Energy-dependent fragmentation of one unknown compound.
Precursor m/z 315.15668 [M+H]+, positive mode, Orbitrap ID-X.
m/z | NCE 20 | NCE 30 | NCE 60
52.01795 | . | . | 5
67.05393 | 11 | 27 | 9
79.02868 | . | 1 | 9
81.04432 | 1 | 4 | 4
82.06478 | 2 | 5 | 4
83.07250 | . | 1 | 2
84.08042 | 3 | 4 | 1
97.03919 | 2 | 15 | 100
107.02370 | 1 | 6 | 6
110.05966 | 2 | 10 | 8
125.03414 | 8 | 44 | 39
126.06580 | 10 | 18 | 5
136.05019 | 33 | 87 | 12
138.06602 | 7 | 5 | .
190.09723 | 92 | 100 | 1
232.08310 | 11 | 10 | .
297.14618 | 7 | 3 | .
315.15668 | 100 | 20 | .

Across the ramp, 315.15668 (C15H19N6O2+) is the base peak at the low end and 97.03919 (C4H5N2O+) at the high end.
Fragments	190.09723 C10H12N3O+, 136.05019 C6H6N3O+, 126.06580 C5H8N3O+, 97.03919 C4H5N2O+, 67.05393 C5H7+
Formula	C15H18N6O2
Smiles	COc1nccnc1NC1CCN(C(=O)c2cnccn2)CC1
Name	3-METHOXY-N-[1-(PYRAZINE-2-CARBONYL)PIPERIDIN-4-YL]PYRAZIN-2-AMINE
